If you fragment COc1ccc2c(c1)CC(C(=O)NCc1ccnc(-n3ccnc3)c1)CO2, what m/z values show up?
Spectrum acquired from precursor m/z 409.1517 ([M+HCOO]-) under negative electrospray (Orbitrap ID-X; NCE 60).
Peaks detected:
mz,intensity
44.998,8
67.030,7
121.029,6
134.037,7
144.056,18
147.044,3
148.052,100
159.032,10
160.040,3
161.024,4
162.032,32
175.039,2
176.047,2
177.055,3
225.077,18
317.104,2
